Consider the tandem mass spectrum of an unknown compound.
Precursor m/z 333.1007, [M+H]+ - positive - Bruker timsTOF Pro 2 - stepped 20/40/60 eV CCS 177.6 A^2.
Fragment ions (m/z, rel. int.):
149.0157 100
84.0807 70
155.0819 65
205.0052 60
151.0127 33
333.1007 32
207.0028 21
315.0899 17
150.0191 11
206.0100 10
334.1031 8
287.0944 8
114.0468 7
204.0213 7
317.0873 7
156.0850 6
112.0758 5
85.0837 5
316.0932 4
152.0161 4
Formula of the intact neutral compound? C17H17ClN2O3. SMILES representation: O=C(NC1CCCCNC1=O)c1ccc(-c2ccccc2Cl)o1. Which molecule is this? 5-(2-chlorophenyl)-N-(2-oxoazepan-3-yl)furan-2-carboxamide.
